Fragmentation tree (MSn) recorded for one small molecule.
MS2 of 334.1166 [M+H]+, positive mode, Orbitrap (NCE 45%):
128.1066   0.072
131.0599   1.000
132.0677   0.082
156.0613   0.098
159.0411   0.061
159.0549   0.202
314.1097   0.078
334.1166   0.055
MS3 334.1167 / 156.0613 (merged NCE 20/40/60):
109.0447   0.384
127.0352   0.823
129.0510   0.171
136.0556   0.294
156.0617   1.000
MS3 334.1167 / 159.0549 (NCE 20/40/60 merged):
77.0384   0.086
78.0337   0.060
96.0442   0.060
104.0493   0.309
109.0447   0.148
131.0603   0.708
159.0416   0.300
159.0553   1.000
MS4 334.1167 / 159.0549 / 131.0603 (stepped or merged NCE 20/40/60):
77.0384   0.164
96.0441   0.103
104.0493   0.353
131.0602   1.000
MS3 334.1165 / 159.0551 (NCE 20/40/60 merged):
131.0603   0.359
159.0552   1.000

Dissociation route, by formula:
C17H15F3N3O+, minus C9H7FN2O gives C8H8F2N+
C17H15F3N3O+, minus C8H8F3N gives C9H7N2O+, minus CO gives C8H7N2+
Question: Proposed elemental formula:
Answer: C17H14F3N3O
Question: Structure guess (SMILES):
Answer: O=C(Cc1c[nH]c2ncccc12)NCc1ccc(C(F)(F)F)cc1
Question: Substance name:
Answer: 2-{1H-PYRROLO[2,3-B]PYRIDIN-3-YL}-N-{[4-(TRIFLUOROMETHYL)PHENYL]METHYL}ACETAMIDE
